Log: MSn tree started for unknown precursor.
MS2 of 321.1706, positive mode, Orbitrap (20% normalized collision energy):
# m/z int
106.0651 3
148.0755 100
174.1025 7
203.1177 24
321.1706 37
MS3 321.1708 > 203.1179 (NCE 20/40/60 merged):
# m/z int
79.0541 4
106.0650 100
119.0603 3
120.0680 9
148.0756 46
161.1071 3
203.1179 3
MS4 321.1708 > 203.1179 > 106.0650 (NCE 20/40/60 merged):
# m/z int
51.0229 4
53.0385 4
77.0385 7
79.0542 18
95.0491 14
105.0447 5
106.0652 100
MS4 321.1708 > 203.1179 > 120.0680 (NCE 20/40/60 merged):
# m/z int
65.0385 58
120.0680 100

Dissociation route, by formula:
C19H21N4O+ -(C7H6N2)-> C12H15N2O+ -(C5H7NO)-> C7H8N+
C19H21N4O+ -(C7H6N2)-> C12H15N2O+ -(C5H7O)-> C7H8N2+
So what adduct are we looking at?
[M+H]+
From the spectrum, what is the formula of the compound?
C19H20N4O
Proposed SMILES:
c1nc2ccccc2n1C1CN(Cc2ccc(NC(C)=O)cc2)C1
